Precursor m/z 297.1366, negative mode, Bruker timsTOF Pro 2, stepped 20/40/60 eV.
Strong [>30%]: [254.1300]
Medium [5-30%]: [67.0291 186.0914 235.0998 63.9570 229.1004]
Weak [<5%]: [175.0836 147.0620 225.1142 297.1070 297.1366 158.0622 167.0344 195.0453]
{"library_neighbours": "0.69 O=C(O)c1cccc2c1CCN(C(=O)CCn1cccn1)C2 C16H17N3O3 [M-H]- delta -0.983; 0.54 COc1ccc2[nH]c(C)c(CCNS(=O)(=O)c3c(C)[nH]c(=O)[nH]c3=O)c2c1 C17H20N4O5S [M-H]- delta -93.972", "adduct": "[M-H]-", "formula": "C16H18N4O2", "smiles": "C(N)(=O)C1c2ccccc2CCN1C(=O)CCn1cccn1"}
